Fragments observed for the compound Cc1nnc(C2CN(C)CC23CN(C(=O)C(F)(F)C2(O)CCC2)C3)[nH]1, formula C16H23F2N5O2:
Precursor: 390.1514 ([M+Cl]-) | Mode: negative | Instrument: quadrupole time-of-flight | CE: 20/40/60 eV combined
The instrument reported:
HIGH (>30%):
354.176 284.135
MID (5-30%):
121.047 93.016
LOW (<5%):
216.126 390.149 232.120
